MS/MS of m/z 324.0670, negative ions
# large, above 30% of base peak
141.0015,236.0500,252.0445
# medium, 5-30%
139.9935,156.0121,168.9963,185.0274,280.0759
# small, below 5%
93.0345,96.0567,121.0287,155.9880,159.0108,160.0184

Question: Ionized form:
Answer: [M-H]-
Question: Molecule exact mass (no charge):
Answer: 325.0732
Question: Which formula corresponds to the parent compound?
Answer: C13H15N3O5S
Question: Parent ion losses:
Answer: CO2 (carbon dioxide) to 280.0759
Question: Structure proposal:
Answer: CCOc1ccc(S(=O)(=O)Nc2ccn(C)n2)cc1C(=O)O
Question: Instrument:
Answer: Bruker timsTOF Pro 2
Question: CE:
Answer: 20 eV
Question: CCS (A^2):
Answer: 233.8
